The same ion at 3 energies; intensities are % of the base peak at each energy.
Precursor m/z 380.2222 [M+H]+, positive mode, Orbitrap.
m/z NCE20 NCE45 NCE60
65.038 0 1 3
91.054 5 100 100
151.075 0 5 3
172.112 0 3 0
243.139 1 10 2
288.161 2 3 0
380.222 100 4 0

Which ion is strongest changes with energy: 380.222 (C24H30NO3+) at the low end, 91.054 (C7H7+) at the high end.
Formula: C24H29NO3
Assigned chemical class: Piperidines / Benzylpiperidines
Give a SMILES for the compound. C1CN(Cc2ccccc2)CCC1CC1Cc2cc(OC)c(OC)cc2C1=O
Name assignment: donepezil
